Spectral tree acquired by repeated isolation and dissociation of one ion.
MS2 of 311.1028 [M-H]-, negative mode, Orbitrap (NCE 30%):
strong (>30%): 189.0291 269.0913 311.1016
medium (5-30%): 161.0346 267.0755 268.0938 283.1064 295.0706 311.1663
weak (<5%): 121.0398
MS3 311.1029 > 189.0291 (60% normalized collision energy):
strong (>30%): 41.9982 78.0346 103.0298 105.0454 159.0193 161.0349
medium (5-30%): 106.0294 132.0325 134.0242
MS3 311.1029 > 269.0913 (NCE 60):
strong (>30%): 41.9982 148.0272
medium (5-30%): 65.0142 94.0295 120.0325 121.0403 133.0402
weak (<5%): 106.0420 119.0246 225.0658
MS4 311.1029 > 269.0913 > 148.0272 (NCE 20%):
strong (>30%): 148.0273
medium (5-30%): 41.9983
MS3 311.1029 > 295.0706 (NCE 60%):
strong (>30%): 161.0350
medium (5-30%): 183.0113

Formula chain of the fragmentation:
C17H15N2O4- -(C8H10O)-> C9H5N2O3-
C17H15N2O4- -(C2H2O)-> C15H13N2O3- -(C8H9O)-> C7H4N2O2-
C17H15N2O4- -(CH4)-> C16H11N2O4-
Question: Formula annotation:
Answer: C17H16N2O4
Question: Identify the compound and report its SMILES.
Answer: COc1c(C)cccc1C(=O)Nc1ccc2c(c1)NC(=O)CO2
